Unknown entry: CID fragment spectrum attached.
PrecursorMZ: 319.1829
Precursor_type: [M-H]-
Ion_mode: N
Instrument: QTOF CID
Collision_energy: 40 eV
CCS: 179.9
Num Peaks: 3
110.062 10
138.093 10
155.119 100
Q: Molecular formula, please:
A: C18H25FN2O2
Q: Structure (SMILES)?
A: c1(C(C)CC(=O)NC2(C(=O)NCC)CCCC2)ccc(F)cc1
Q: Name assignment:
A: N-ethyl-1-[3-(4-fluorophenyl)butanamido]cyclopentane-1-carboxamide
